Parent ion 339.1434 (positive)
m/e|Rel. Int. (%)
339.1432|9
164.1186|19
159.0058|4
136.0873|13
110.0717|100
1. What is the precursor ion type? [M+H]+
2. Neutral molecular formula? C16H17F3N4O
3. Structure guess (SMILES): Cn1ccnc1N1CCC(NC(=O)c2c(F)ccc(F)c2F)CC1
4. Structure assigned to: 2,3,6-trifluoro-N-[1-(1-methyl-1H-imidazol-2-yl)piperidin-4-yl]benzamide
5. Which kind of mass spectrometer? Bruker timsTOF Pro 2
6. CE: 40 eV
7. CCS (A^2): 173.8
